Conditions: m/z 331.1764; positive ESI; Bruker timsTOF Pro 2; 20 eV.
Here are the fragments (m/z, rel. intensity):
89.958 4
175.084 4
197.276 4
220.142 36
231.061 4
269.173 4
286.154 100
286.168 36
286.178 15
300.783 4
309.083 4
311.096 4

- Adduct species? [M+H]+
- Ion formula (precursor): C17H23N4O3+
- Which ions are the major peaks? 286.178 C16H22N4O+; 286.154 C16H20N3O2+
- What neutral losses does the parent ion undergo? CH3NO (formamide (or NH3 + CO)) to 286.154
- Proposed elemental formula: C17H22N4O3
- Substructures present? amide, lactam, tertiary amine, benzene ring, pyrrolidine
- SMILES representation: NC(=O)C1CCCN1Cc1cccc(NC(=O)C2CCC(=O)N2)c1
